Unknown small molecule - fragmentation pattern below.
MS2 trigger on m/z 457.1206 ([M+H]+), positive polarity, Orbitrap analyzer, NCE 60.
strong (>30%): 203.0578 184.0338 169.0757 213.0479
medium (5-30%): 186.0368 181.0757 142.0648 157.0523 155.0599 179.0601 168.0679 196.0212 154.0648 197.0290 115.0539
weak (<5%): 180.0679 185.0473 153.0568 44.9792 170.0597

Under [M+H]+, neutral M equals 457.1206 - 1.0073 = 456.1133 Da.
Entry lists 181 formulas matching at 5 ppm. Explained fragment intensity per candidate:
C20H21N6O3PS 0.0 ppm, 100%
C21H21ClN6O2S -0.4 ppm, 100%
C21H20F4N2O3S +0.5 ppm, 100%
C18H24N4O6S2 -0.9 ppm, 100%
Product-ion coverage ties C21H21ClN6O2S with C18H24N4O6S2; formula assigned as C21H21ClN6O2S (-0.4 ppm, RDBE 14).
Breaking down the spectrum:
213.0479 C12H9N2S+, loss of C9H13ClN4O2
203.0578 C8H12ClN2O2+, loss of C13H10N4S
185.0473 C8H10ClN2O+, loss of C13H12N4OS
157.0523 C7H10ClN2+, loss of C14H12N4O2S
Proposed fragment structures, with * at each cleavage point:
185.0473 *C(=O)c1c(Cl)nc(CCCC)n1*
157.0523 *c1c(Cl)nc(CCCC)n1*
ID: CCCCc1nc(Cl)c(C(=O)OC)n1Cc1ccc(-c2ccccc2-c2nn[nH]n2)s1  FORMULA: C21H21ClN6O2S
